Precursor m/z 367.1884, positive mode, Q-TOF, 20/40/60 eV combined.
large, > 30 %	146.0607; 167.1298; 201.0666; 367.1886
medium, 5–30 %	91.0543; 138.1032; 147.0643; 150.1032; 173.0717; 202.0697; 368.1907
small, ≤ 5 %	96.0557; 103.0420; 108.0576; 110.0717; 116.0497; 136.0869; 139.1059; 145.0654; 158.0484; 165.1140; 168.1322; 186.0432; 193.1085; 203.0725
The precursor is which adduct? [M+H]+
Interpret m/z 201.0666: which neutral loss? C8H14N4
Which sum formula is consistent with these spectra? C19H22N6O2
Unsaturation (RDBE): 12
Compound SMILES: COc1ccc(-c2cc(C(=O)N3CCCC(c4n[nH]c(C)n4)C3)[nH]n2)cc1
